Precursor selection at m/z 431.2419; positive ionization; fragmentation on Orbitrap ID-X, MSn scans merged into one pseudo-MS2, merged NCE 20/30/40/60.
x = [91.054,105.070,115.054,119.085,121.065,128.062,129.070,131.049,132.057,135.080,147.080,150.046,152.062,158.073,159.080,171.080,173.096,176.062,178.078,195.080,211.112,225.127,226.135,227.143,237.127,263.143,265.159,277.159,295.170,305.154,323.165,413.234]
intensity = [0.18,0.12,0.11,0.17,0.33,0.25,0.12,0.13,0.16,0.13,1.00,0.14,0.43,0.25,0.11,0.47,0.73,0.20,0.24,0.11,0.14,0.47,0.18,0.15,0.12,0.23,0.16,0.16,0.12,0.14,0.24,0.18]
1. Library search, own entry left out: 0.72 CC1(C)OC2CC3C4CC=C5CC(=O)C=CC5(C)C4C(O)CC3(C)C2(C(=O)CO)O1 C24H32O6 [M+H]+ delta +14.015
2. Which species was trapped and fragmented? [M+H]+
3. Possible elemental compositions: C11H28F6N10O (-1.3 ppm), C25H34O6 (-2.1 ppm), C23H33F3O4 (+3.6 ppm), C26H38OS2 (-4.1 ppm); 53 CHNOPSFCl formulas within 5 ppm
4. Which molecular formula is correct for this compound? C25H34O6
5. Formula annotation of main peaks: 173.096 C12H13O+; 171.080 C12H11O+; 147.080 C10H11O+
6. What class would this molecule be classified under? Hydroxysteroids
7. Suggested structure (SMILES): CCCC1OC2CC3C4CCC5=CC(=O)C=CC5(C)C4C(O)CC3(C)C2(C(=O)CO)O1
8. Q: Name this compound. budesonide
